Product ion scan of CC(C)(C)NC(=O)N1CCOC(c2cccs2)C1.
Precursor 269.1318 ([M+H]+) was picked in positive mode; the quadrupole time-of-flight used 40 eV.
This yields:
97.0114 48 [C5H5S+]
99.0271 17 [C5H7S+]
111.0270 16 [C6H7S+]
118.0659 9
119.0733 8
123.0268 9 [C7H7S+]
124.0230 7 [C6H6NS+]
125.0310 100 [C6H7NS+]
135.0271 10 [C8H7S+]
137.0306 7 [C7H7NS+]
152.0536 9 [C8H10NS+]
170.0646 35 [C8H12NOS+]
Collision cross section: 159.6
